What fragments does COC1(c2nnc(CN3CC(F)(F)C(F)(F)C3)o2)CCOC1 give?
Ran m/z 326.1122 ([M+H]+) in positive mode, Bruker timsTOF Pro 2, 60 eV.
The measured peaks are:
S, over 30%	156.0438
M, 5 to 30%	106.0469 [C4H6F2N+] / 110.0218 [C3H3F3N+] / 136.0376 [C5H5F3N+]
W, up to 5%	92.0312 [C3H4F2N+] / 116.0312 [C5H4F2N+] / 124.0381 [C6H6NO2+]
